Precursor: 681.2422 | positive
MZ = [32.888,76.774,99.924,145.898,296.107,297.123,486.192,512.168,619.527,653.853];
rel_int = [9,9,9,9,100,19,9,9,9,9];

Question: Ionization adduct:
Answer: [2M+H]+
Question: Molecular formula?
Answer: C16H21ClN2O4
Question: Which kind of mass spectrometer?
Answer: Bruker timsTOF Pro 2
Question: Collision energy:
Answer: 40 eV
Question: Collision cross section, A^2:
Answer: 233.5
